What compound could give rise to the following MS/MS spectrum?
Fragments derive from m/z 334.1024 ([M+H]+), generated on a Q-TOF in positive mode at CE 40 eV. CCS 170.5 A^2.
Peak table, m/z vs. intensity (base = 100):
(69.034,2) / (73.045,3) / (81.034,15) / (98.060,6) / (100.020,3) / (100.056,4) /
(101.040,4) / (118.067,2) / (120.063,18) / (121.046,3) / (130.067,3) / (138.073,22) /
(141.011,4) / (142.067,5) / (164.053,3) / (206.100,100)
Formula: C15H18ClF2NO3. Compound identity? 4-(2-chlorophenoxy)-1-[4,4-difluoro-2-(hydroxymethyl)pyrrolidin-1-yl]butan-1-one. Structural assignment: O=C(CCCOc1ccccc1Cl)N1CC(F)(F)CC1CO.
